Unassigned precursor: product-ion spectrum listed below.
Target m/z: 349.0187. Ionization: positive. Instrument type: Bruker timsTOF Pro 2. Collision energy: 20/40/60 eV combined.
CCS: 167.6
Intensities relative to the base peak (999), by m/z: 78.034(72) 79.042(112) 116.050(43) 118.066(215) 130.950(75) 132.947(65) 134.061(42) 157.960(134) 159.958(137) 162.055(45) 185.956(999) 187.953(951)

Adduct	[M+H]+
Formula	C15H13BrN2O3
Smiles	Cn1cc(Br)cc1C(=O)N1CC(C(=O)O)c2ccccc21
Name	1-(4-bromo-1-methyl-1H-pyrrole-2-carbonyl)-2,3-dihydro-1H-indole-3-carboxylic acid
